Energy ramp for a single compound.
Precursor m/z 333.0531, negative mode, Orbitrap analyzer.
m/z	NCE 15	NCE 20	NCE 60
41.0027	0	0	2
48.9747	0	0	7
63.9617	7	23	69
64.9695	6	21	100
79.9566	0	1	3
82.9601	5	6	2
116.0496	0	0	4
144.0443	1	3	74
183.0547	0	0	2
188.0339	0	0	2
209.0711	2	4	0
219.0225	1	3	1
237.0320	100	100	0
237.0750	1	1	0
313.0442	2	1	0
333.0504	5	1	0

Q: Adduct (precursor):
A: [M-H]-
Q: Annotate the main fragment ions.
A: 237.0320 C8H8F3N2OS-
Q: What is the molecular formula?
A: C13H13F3N2O3S
Q: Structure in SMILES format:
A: O=S(=O)(CCC(F)(F)F)NCc1cncc(-c2ccco2)c1
